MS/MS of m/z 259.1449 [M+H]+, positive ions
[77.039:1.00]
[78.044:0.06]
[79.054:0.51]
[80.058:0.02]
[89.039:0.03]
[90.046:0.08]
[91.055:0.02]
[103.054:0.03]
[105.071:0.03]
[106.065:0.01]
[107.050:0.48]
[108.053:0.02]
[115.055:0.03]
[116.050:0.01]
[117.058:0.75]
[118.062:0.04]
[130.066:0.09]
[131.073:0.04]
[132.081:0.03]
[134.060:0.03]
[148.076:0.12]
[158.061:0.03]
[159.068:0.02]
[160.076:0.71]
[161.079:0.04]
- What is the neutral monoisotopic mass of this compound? 258.1368
- Anyone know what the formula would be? C15H18N2O2
- Fragmentation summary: 160.076 C10H10NO+, 148.076 C9H10NO+, 117.058 C8H7N+, 107.050 C7H7O+, 77.039 C6H5+
- Substructure-indicative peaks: 77.039 = phenyl
- Identify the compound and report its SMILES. C=CCCC(=O)NCCc1nc2c(C)cccc2o1
- Assigned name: N-[2-(4-methyl-1,3-benzoxazol-2-yl)ethyl]pent-4-enamide
- Instrument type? Bruker timsTOF Pro 2
- Collision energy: 60 eV
- Collision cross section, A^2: 158.5
